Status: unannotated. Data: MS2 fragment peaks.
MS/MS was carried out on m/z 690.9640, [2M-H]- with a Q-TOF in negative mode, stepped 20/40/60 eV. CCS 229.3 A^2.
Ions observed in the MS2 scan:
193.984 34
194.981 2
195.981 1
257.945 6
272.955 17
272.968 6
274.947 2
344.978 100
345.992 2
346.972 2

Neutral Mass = 345.9849
Precursor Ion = C24H21Cl2N4O8S4-
Fragments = 193.984 C9H5ClNS-
Formula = C12H11ClN2O4S2
Smiles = CC(NS(=O)(=O)c1csc(-c2ccc(Cl)cc2)n1)C(=O)O
Name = (2R)-2-[2-(4-chlorophenyl)-1,3-thiazole-4-sulfonamido]propanoic acid
